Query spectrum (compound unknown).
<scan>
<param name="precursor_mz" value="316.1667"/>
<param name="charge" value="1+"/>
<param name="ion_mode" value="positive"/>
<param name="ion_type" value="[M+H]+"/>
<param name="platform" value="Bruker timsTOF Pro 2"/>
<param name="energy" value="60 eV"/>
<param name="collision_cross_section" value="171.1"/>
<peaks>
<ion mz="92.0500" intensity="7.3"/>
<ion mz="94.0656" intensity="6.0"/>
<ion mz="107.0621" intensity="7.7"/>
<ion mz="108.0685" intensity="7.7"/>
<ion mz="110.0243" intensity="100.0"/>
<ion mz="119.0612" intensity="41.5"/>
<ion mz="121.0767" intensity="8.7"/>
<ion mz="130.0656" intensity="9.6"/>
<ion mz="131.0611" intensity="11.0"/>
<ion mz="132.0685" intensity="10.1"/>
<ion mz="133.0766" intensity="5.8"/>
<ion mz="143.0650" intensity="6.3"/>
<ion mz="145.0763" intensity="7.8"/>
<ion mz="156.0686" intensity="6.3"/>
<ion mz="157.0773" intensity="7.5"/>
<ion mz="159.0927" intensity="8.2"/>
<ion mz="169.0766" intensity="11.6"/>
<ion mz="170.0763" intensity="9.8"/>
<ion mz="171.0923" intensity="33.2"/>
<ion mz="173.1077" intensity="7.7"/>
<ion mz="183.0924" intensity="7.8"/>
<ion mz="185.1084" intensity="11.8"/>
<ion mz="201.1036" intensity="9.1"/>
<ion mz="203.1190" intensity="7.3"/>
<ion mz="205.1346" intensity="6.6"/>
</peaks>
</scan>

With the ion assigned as [M+H]+, the free molecule has mass 316.1667 - 1.0073 = 315.1594.
Within 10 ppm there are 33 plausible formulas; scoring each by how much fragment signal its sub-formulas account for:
C17H21N3O3 +3.6 ppm, 93%
C15H18FN7 -4.3 ppm, 59%
C11H22N7O2P +6.9 ppm, 81%
C10H18FN9O2 +8.5 ppm, 93%
Equal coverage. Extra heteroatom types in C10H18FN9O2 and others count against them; C17H21N3O3 stands (+3.6 ppm, RDBE 9).
So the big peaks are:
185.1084 C12H13N2+, loss of C5H9NO3
171.0923 C11H11N2+, loss of C6H11NO3
169.0766 C11H9N2+, loss of C6H13NO3
119.0612 C7H7N2+, loss of C10H15NO3
110.0243 C5H4NO2+, loss of C12H18N2O
Pieces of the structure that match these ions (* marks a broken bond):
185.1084 *CC1CCN(c2ccccc2N*)CC1
171.0923 *Nc1ccccc1N1CCC(*)CC1
110.0243 *C(=O)c1ncoc1C
The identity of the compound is Cc1ocnc1C(=O)Nc1ccccc1N1CCC(CO)CC1, formula C17H21N3O3.
